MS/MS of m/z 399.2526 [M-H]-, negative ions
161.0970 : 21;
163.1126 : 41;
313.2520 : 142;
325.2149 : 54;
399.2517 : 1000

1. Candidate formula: C25H36O4
2. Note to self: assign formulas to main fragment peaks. 325.2149 C22H29O2-; 313.2520 C22H33O-; 163.1126 C11H15O-
3. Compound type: Steroids and steroid derivatives / Steroid acids
4. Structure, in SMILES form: CC(C(=O)O)C1CCC2(C)C3C(=O)C=C4C(CCC(=O)C4(C)C)C3(C)CCC12C
5. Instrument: Orbitrap ID-X, MSn scans merged into one pseudo-MS2
6. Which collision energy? stepped or merged NCE 20/40/60
